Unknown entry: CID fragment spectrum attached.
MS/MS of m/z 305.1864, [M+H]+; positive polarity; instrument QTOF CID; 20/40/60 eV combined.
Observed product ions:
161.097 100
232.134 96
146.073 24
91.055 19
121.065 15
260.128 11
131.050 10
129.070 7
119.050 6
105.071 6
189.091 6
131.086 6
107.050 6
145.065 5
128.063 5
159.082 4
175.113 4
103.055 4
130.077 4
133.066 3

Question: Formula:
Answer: C17H24N2O3
Question: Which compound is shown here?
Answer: N,N-dimethyl-2-[2-(5,6,7,8-tetrahydronaphthalen-1-yloxy)acetamido]propanamide
Question: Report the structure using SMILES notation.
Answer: CC(NC(=O)COc1cccc2c1CCCC2)C(=O)N(C)C
